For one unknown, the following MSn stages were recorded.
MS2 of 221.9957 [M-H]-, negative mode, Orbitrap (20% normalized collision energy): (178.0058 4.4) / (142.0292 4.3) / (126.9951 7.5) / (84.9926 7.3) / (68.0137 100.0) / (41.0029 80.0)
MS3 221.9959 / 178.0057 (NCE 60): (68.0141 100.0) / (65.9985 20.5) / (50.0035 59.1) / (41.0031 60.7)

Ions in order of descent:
C10H5ClNO3-, minus CO2 gives C9H5ClNO-
formula	C10H6ClNO3
smiles	O=C(O)c1conc1-c1ccc(Cl)cc1
